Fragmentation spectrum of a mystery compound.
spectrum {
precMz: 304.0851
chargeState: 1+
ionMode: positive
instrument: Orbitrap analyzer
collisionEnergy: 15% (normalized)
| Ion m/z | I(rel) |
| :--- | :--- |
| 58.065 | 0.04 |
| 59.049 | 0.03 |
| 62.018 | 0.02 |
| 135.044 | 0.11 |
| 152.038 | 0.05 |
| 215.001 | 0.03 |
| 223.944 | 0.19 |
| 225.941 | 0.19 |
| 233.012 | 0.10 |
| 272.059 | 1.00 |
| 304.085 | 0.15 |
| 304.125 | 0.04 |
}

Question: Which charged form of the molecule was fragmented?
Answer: [M+H]+
Question: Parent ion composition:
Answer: C12H18NO6S+
Question: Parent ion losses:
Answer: CH4O (methanol) to 272.059
Question: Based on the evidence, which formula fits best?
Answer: C12H17NO6S
Question: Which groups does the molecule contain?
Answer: carboxylic acid; methoxy; sulfonamide; benzene ring
Question: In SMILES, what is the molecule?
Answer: COCCN(C)S(=O)(=O)c1ccc(C(=O)O)cc1OC
